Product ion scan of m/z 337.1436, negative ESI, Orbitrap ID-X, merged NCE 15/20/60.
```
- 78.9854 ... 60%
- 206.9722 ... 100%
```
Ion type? [M+Cl]-. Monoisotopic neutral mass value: 302.1743. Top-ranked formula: C16H22N4O2. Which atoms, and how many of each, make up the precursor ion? C16H22ClN4O2-.
